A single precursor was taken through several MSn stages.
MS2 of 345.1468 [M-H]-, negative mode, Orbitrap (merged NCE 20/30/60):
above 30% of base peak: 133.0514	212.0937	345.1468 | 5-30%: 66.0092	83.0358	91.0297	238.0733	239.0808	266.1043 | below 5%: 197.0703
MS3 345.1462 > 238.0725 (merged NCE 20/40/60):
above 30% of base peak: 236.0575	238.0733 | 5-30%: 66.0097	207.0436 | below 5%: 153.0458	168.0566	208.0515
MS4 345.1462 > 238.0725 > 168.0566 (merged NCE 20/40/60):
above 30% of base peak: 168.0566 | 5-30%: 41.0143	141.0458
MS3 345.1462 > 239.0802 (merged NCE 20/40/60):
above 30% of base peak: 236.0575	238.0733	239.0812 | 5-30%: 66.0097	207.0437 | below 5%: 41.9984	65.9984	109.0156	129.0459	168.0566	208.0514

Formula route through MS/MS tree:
C19H17N6O- -(C7H9N)-> C12H8N5O- -(C2H2N2O)-> C10H6N3-
C19H17N6O- -(C7H8N)-> C12H9N5O-
Formula	C19H18N6O
Smiles	CC1=C(C(=O)Nc2ccccc2C)C(c2cccnc2)n2ncnc2N1
Name	5-methyl-N-(2-methylphenyl)-7-(pyridin-3-yl)-4,7-dihydro[1,2,4]triazolo[1,5-a]pyrimidine-6-carboxamide
